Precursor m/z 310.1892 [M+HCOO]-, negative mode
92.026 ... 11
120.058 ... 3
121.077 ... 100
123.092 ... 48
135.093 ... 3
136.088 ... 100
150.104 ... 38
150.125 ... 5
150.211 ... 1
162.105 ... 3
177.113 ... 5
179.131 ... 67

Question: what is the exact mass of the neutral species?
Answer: 265.1903
Question: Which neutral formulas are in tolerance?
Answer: C10H24FN5O2 (-1.5 ppm), C13H23N5O (+2.8 ppm), C11H28N3O2P (-3.5 ppm), C12H27NO5 (+7.8 ppm), C10H27N5OS (-9.9 ppm); 6 CHNOPSFCl formulas within 10 ppm
Question: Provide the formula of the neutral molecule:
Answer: C13H23N5O
Question: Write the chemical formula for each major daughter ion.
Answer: 179.131 C9H15N4-, 136.088 C7H10N3-, 121.077 C7H9N2-
Question: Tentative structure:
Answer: CC(C)NC(=O)NCCNc1ccnc(C(C)C)n1
Question: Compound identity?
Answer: 3-(propan-2-yl)-1-(2-{[2-(propan-2-yl)pyrimidin-4-yl]amino}ethyl)urea
Question: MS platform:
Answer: Bruker timsTOF Pro 2
Question: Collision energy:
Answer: 60 eV
Question: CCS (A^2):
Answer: 181.6
